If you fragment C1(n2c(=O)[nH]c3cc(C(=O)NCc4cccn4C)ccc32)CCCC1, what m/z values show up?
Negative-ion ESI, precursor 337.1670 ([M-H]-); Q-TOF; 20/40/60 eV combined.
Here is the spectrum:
Product m/z  Int.         label
======================================
337.1679     1.00         C19H21N4O2-
309.1742     0.03         C18H21N4O-
269.1054     0.42         C14H13N4O2-
268.0963     0.08         C14H12N4O2-
200.0956     0.07         C12H12N2O-
176.0465     0.02         C8H6N3O2-
172.0991     0.02         C11H12N2-
158.0355     0.03         C8H4N3O-
133.0406     0.17         C7H5N2O-
132.0330     0.31         C7H4N2O-
